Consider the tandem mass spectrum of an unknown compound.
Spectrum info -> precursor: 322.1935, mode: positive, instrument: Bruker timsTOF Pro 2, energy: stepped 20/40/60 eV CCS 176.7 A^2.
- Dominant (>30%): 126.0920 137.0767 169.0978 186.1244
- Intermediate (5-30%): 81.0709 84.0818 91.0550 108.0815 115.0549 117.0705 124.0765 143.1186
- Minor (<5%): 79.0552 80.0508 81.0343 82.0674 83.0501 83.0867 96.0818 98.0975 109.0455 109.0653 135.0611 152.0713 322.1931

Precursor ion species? [M+H]+. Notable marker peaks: 109.0455 = fluorobenzyl; 84.0818 = tetrahydropyridinium (piperidine type). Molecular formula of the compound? C17H24FN3O2. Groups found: amide; urea; benzene ring; piperidine; aryl fluoride. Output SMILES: Cc1ccc(C(C)NC(=O)N2CCCC(CC(N)=O)C2)cc1F.
